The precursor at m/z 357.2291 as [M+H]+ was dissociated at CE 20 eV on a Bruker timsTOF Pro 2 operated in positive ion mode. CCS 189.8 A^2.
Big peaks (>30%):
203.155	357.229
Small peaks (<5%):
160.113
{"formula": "C20H28N4O2", "fragments": "203.155 C13H19N2+", "rdbe": "9", "groups": "tertiary amine; aniline nitrogen; benzene ring; piperazine", "smiles": "Cc1cccc(N2CCN(Cc3nnc(C4CCCOC4)o3)CC2)c1C"}
